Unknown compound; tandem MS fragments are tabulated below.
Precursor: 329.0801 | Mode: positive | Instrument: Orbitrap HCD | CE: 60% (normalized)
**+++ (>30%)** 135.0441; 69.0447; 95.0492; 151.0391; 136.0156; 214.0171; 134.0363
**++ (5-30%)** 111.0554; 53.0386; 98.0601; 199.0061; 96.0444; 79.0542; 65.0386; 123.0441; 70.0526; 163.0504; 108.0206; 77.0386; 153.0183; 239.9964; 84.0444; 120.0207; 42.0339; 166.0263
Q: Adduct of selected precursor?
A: [M+H]+
Q: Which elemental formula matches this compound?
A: C13H16N2O6S
Q: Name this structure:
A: 2-methoxy-5-[(1-methyl-5-oxopyrrolidin-3-yl)sulfamoyl]benzoic acid
Q: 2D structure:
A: COc1ccc(S(=O)(=O)NC2CC(=O)N(C)C2)cc1C(=O)O
